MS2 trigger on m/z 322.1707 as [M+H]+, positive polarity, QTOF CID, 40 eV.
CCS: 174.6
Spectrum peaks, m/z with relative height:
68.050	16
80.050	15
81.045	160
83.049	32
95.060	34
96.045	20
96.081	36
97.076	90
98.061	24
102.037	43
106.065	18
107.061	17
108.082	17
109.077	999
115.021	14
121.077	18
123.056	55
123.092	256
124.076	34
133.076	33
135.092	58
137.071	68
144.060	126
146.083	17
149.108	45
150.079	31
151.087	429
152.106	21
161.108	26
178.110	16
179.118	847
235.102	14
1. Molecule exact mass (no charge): 321.1623
2. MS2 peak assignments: 179.118 C10H15N2O+; 151.087 C8H11N2O+; 109.077 C6H9N2+
3. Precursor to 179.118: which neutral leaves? C5H9N3S
4. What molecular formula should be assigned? C15H23N5OS
5. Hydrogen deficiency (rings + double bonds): 7
6. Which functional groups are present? aniline nitrogen; pyrazole
7. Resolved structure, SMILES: CCn1cc(C2OCCCC2Nc2nc(C(C)C)ns2)cn1
